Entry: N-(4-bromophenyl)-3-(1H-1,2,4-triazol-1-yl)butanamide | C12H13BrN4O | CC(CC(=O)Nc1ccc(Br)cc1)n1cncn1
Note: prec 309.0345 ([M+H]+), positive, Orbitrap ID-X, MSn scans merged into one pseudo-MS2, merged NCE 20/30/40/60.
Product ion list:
Medium [5-30%]: 63.023 / 64.031 / 75.023 / 76.031 / 118.065 / 128.049 / 142.949 / 146.060 / 161.083
Large [>30%]: 70.040 / 91.042 / 169.960 / 197.955 / 240.002 / 309.035
